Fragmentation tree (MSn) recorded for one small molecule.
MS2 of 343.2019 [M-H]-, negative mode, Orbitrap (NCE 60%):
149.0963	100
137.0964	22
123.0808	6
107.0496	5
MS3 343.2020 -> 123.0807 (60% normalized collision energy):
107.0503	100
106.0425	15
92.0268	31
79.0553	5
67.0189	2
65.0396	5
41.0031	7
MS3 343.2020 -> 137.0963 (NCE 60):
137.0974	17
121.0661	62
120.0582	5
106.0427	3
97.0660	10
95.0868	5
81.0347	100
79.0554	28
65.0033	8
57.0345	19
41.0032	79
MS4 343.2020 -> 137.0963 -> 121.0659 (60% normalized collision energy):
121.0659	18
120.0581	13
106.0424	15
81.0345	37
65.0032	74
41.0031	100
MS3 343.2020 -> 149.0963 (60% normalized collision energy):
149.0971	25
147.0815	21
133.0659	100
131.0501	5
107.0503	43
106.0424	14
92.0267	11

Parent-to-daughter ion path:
C20H27N2O3- -(C12H16N2O2)-> C8H11O-
C20H27N2O3- -(C11H14N2O2)-> C9H13O- -(CH4)-> C8H9O-
C20H27N2O3- -(C10H14N2O2)-> C10H13O-
{"formula": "C20H28N2O3", "smiles": "Cc1ccc(C(C)C)c(OCC(=O)NN=C2CC(=O)CC(C)(C)C2)c1"}
